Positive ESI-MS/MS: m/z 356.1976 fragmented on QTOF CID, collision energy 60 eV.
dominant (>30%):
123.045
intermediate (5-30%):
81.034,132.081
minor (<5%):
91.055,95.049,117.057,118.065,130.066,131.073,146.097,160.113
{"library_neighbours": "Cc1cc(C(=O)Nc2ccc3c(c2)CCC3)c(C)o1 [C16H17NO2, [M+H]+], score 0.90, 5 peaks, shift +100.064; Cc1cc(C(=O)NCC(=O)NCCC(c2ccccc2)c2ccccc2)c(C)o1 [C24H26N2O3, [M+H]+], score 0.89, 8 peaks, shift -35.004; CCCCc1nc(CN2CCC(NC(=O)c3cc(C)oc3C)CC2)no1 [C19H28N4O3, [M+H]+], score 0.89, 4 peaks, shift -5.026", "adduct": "[M+H]+", "candidate_formulas": "C15H28F3N3OS (-0.5 ppm), C20H25N3O3 (+2.1 ppm), C13H22FN9O2 (+6.4 ppm); 42 CHNOPSFCl formulas within 10 ppm", "formula": "C20H25N3O3", "smiles": "Cc1cc(C(=O)NCC(=O)NCCN2CCCc3ccccc32)c(C)o1"}
